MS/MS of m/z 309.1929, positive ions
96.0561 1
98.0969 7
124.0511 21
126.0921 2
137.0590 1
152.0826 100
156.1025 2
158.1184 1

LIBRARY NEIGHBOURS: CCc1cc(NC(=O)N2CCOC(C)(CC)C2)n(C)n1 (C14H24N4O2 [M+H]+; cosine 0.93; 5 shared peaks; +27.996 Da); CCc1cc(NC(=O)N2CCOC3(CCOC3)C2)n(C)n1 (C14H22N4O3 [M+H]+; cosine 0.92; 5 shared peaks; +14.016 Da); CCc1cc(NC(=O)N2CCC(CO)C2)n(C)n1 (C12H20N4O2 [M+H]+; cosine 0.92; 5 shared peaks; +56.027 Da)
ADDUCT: [M+H]+
FORMULA: C15H24N4O3
FRAGMENTS: 152.0826 C7H10N3O+; 124.0511 C5H6N3O+; 98.0969 C6H12N+
SMILES: CCc1cc(NC(=O)N2CC(C)C(C)(C(=O)OC)C2)n(C)n1
INSTRUMENT: Bruker timsTOF Pro 2
COLLISION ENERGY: 40 eV
CCS: 178.0
